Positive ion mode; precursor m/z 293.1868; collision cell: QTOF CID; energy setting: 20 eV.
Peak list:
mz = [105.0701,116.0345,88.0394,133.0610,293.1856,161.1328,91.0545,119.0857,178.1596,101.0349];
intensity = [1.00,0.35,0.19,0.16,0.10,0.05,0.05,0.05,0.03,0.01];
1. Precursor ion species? [M+H]+
2. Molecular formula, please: C16H24N2O3
3. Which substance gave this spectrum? methyl N-{[(2-methyl-2-phenylpentan-3-yl)carbamoyl]methyl}carbamate
4. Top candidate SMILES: CCC(NC(=O)CNC(=O)OC)C(C)(C)c1ccccc1
